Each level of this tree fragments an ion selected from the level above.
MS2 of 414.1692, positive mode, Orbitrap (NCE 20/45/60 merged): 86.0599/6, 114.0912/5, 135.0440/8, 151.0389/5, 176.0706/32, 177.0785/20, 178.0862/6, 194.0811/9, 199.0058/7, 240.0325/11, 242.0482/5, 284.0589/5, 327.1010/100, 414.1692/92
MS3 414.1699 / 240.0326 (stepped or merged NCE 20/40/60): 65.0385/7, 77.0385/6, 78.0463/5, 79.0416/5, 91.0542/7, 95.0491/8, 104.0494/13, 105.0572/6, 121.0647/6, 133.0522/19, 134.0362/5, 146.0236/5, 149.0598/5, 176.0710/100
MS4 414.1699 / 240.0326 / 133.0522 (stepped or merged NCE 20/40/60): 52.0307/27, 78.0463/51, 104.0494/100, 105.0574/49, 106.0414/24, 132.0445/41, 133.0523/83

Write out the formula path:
C18H28N3O6S+, minus C8H18N2O2 gives C10H10NO4S+, minus C2H3O3S gives C8H7NO+
{"adduct": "[M+H]+", "formula": "C18H27N3O6S", "smiles": "COc1ccc(S(=O)(=O)N2CCOCC2)cc1C(=O)NCCN1CCOCC1"}
